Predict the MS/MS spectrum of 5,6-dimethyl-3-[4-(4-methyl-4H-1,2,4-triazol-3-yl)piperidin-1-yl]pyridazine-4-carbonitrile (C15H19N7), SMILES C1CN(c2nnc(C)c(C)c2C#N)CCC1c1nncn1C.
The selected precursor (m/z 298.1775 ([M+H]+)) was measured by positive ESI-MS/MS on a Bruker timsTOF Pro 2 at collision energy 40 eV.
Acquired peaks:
{[122.0721,11] C6H8N3+ / [124.0877,34] C6H10N3+ / [134.0723,17] C7H8N3+ / [135.0796,10] C7H9N3+ / [136.0878,11] C7H10N3+ / [150.1034,100] C8H12N3+ / [161.0833,17] C8H9N4+ / [188.1195,15] C11H14N3+ / [198.1031,18] C12H12N3+ / [213.1147,41] C12H13N4+ / [215.1305,17] C12H15N4+ / [298.1792,37] C15H20N7+}
CCS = 170.2
